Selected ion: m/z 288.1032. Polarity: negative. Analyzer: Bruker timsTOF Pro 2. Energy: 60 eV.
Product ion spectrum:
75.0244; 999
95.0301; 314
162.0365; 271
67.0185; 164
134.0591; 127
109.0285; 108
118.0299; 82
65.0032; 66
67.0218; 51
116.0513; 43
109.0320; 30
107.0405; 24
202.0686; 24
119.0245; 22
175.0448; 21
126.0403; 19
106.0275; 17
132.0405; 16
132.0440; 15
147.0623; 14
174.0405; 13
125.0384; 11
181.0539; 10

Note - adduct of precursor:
[M-H]-
Molecular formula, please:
C16H16FNO3
Substructure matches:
amide, benzene ring, furan, aryl fluoride
Deduced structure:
O=C(NC1(c2cccc(F)c2)CCOCC1)c1ccoc1
